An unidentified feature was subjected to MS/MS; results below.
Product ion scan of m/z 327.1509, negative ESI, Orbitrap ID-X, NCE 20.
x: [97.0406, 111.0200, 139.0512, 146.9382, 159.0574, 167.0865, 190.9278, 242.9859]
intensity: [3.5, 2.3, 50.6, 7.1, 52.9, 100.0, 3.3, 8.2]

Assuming [M-H]-, what neutral mass results? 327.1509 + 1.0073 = 328.1582 Da.
22 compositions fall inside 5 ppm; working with C19H21FN2O2 (-1.6 ppm; RDBE 10).
Reading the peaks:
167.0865 C13H11-, loss of C6H9FN2O2
159.0574 C6H8FN2O2-, loss of C13H12
139.0512 C6H7N2O2-, loss of C13H13F
97.0406 C4H5N2O-, loss of C15H15FO
Here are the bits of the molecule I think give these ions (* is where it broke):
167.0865 *C(c1ccccc1)c1ccccc1
159.0574 *C(=O)NC(C)C(=O)NCCF
139.0512 *CCNC(=O)C(C)NC(*)=O
97.0406 *CNC(=O)C(C)N*
We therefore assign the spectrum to c1cccc(C(C(=O)NC(C)C(=O)NCCF)c2ccccc2)c1, a compound of formula C19H21FN2O2.
